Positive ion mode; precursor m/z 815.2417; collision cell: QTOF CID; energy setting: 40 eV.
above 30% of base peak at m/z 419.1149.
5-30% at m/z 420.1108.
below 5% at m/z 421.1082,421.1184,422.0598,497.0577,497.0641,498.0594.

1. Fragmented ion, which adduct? [2M+Na]+
2. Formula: C20H20N4O3S
